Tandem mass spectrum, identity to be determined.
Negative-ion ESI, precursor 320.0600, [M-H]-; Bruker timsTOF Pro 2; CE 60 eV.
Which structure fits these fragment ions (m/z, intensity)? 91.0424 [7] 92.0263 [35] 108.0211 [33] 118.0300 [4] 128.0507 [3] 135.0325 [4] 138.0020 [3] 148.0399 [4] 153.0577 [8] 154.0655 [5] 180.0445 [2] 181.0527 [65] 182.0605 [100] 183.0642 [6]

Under [M-H]-, neutral M equals 320.0600 + 1.0073 = 321.0673 Da.
Of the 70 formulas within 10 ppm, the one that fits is C15H15NO5S (+0.6 ppm, RDBE 9).
Main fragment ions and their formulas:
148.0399 C8H6NO2-, loss of C7H8O3S
135.0325 C7H5NO2-, loss of C8H9O3S
118.0300 C7H4NO-, loss of C8H10O4S
92.0263 C6H4O-, loss of C9H10NO4S
91.0424 C6H5N-, loss of C9H9O5S
Pieces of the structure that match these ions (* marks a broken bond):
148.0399 *Nc1ccc(C(=O)OC)cc1
135.0325 *Nc1ccc(C(=O)O*)cc1
118.0300 *Nc1ccc(C(*)=O)cc1
92.0263 *Oc1ccc(*)cc1
Verdict: COC(=O)c1ccc(NS(=O)(=O)c2ccc(OC)cc2)cc1 (formula C15H15NO5S).
Which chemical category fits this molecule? Benzenoids / Benzene and substituted derivatives
